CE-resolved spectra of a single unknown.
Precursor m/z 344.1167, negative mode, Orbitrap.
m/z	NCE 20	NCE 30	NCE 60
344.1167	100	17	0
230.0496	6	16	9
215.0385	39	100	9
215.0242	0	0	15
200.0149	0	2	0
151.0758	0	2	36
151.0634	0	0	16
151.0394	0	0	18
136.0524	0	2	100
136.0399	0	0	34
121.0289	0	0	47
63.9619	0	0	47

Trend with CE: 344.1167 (C15H22NO6S-) dominant early, 136.0524 (C8H8O2-) dominant late.
- Which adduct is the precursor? [M-H]-
- Peak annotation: 230.0496 C9H12NO4S-; 215.0385 C9H11O4S-; 215.0242 C8H9NO4S-; 151.0758 C9H11O2-; 136.0524 C8H8O2-; 63.9619 O2S-
- So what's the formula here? C15H23NO6S
- Structure, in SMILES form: COc1cc(C)c(S(=O)(=O)NC(C(=O)O)C(C)(C)C)cc1OC
- Molecule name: (2S)-2-(4,5-dimethoxy-2-methylbenzenesulfonamido)-3,3-dimethylbutanoic acid
